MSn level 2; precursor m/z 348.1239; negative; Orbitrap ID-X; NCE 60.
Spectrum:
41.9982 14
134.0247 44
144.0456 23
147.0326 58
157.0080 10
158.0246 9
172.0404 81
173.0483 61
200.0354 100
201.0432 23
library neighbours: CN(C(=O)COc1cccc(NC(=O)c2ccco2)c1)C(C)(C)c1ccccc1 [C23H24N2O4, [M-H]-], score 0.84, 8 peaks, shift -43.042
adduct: [M-H]-
neutral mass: 349.1314
formula: C21H19NO4
fragments: 201.0432 C11H7NO3-, 200.0354 C11H6NO3-, 173.0483 C10H7NO2-, 172.0404 C10H6NO2-, 144.0456 C9H6NO-, 134.0247 C7H4NO2-, 41.9982 CNO-
smiles: Cc1ccc(C(=O)C(C)Oc2cccc(NC(=O)c3ccco3)c2)cc1
